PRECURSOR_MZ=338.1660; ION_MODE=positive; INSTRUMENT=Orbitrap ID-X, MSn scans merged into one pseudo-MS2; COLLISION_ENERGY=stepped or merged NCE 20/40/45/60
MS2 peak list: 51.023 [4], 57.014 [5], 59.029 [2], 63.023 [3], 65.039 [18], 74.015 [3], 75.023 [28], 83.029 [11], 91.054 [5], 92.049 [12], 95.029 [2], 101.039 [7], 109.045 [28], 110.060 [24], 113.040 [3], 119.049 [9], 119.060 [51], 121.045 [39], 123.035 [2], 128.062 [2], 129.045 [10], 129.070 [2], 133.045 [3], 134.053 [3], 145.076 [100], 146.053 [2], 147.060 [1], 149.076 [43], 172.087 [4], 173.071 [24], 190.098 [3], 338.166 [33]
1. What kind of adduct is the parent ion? [M+H]+
2. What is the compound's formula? C20H20FN3O
3. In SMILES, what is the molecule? Cc1cccn2c(CC(=O)NCC3(c4ccc(F)cc4)CC3)cnc12
